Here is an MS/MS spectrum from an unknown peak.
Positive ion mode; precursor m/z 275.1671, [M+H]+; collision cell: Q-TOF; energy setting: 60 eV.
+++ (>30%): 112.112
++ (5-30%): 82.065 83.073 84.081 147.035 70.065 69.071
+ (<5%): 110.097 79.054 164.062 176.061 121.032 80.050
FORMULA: C15H19FN4
SMILES: CN1CCC(CNc2ncnc3cccc(F)c23)CC1
